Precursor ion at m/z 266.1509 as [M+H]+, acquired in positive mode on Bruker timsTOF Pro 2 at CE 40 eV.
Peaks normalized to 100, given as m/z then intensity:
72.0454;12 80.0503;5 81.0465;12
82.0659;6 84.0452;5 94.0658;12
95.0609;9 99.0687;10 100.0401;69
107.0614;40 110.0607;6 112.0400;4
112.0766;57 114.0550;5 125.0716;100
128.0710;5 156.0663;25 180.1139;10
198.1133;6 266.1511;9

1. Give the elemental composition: C13H19N3O3
2. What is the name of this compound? 5-methyl-3-{2-[(1H-pyrazol-1-yl)methyl]morpholin-4-yl}oxolan-2-one
3. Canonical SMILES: c1ccnn1CC1CN(C2CC(C)OC2=O)CCO1
